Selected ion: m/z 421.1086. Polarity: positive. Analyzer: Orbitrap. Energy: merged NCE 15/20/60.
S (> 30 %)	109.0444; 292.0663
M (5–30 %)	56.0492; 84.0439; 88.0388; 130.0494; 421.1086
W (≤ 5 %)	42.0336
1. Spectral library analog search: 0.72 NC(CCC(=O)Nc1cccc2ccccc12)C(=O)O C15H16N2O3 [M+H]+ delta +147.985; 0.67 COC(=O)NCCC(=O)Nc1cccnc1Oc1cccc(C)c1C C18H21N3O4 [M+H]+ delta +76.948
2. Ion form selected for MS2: [M+H]+
3. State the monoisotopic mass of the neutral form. 420.1016
4. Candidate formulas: C17H17FN6O4S (-0.7 ppm), C10H14F6N10S (-3.5 ppm), C21H9FN10 (+4.2 ppm); 126 CHNOPSFCl formulas within 5 ppm
5. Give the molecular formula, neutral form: C17H17FN6O4S
6. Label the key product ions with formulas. 292.0663 C12H11FN5OS+, 130.0494 C5H8NO3+, 109.0444 C7H6F+, 88.0388 C3H6NO2+, 84.0439 C4H6NO+, 56.0492 C3H6N+
7. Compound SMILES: CC(=O)NC(CSc1nc2c(=O)[nH]c(N)nc2n1Cc1ccc(F)cc1)C(=O)O
